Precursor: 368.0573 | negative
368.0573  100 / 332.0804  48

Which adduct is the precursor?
[M+Cl]-
Which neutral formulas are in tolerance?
C16H16ClN3O3 (-0.4 ppm), C13H19NO7S (-1.0 ppm), C8H18Cl2FN7O2 (-1.2 ppm), C9H13ClFN9O2 (+4.3 ppm); 33 CHNOPSFCl formulas within 5 ppm
Which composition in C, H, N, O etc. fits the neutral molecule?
C16H16ClN3O3
Formula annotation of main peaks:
332.0804 C16H15ClN3O3-
Q: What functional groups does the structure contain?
amide, benzene ring, pyridine, aryl chloride
Structure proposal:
O=C(COc1ccccc1Cl)NCCNC(=O)c1cccnc1
Instrument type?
Orbitrap ID-X
Which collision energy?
15% (normalized)
